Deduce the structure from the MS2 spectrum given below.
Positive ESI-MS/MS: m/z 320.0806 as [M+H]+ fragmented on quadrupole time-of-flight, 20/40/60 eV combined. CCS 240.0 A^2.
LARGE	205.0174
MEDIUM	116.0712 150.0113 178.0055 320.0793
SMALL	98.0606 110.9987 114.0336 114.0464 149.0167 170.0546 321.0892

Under [M+H]+, neutral M equals 320.0806 - 1.0073 = 319.0733 Da.
Of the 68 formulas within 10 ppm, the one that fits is C15H14ClN3O3 (+3.0 ppm, RDBE 10).
Reading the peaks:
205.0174 C10H6ClN2O+, loss of C5H9NO2
116.0712 C5H10NO2+, loss of C10H5ClN2O
Annotated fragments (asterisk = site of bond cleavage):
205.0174 *C(=O)c1c[nH]nc1-c1cccc(Cl)c1
116.0712 *N1CCC(C(=O)O)C1
Record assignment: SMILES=O=C(O)C1CCN(C(=O)c2c[nH]nc2-c2cccc(Cl)c2)C1; formula=C15H14ClN3O3
